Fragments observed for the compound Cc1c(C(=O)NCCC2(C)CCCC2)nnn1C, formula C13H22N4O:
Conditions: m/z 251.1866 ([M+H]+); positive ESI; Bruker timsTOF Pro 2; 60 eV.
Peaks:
97.077 100
83.061 77
98.061 22
96.046 18
83.087 16
70.066 14
111.056 13
68.050 10
80.050 9
111.092 9
82.066 7
82.054 7
94.066 6
96.082 5
71.061 5
93.046 5
